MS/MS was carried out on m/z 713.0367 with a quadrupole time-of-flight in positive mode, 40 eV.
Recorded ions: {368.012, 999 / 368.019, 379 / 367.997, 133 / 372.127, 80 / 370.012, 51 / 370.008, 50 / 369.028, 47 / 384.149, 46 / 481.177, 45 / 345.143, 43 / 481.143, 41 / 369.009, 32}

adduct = [2M+Na]+
neutral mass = 345.0242
formula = C15H11N3O3S2
